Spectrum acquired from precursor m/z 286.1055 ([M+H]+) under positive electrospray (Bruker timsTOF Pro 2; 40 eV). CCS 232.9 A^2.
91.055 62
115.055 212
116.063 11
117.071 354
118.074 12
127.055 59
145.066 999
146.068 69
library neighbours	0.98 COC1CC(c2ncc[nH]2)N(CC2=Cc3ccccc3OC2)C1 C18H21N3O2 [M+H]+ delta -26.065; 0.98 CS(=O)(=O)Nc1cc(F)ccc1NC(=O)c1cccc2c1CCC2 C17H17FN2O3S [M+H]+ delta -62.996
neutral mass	285.0977
candidate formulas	C14H14F3NO2 (+2.0 ppm), C11H24ClNOS2 (-2.0 ppm), C11H15F4NO3 (-2.0 ppm), C10H21FNO3PS (+6.5 ppm), C11H15N3O6 (+7.5 ppm); 33 CHNOPSFCl formulas within 10 ppm
formula	C14H14F3NO2
smiles	CC(c1cc2ccccc2o1)N(C)C(=O)CC(F)(F)F
